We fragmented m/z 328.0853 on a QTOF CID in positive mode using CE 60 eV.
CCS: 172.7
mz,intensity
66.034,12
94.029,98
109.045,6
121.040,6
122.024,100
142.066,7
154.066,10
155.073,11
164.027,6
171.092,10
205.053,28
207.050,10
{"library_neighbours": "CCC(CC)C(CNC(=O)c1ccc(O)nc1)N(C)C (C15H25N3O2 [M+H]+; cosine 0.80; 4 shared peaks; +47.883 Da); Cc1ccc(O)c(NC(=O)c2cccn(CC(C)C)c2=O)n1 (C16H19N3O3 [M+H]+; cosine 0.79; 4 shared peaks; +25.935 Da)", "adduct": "[M+H]+", "formula": "C17H14ClN3O2", "precursor_ion": "C17H15ClN3O2+", "smiles": "C1CN(C(=O)c2cccnc2O)Cc2cc3ccc(Cl)cc3n21"}
